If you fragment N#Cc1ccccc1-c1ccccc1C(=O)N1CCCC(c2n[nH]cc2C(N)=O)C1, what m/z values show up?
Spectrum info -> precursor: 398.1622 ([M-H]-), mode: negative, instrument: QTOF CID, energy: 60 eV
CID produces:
81.0447 328, 106.0422 169 C5H4N3-, 106.0561 59 C6H6N2-, 120.0580 61 C6H6N3-, 121.0769 426 C7H9N2-, 124.0509 99, 133.0774 50 C8H9N2-, 148.0885 69 C8H10N3-, 149.0588 78, 150.1031 158, 162.0686 81 C8H8N3O-, 164.0917 74, 166.0750 78, 192.0847 52 C14H10N-, 192.0977 67, 193.1091 56, 194.0602 1000, 194.1123 73, 205.0512 219, 380.1534 61 C23H18N5O-
CCS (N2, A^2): 218.0
